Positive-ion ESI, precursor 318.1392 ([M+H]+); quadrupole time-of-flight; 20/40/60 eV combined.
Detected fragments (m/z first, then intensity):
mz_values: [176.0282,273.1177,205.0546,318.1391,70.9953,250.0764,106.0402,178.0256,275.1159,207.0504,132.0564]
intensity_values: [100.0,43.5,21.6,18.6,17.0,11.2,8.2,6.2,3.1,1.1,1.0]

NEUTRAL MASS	317.1310
PRECURSOR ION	C15H20N5OS+
FRAGMENTS	273.1177 C14H17N4S+, 205.0546 C9H9N4S+, 176.0282 C8H6N3S+
NEUTRAL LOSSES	CH3NO (formamide (or NH3 + CO)) to 273.1177
FORMULA	C15H19N5OS
RDBE	9
GROUPS	amide, tertiary amine, thiazole, pyrimidine
SMILES	NC(=O)CN(Cc1csc(-c2ncccn2)n1)C1CCCC1
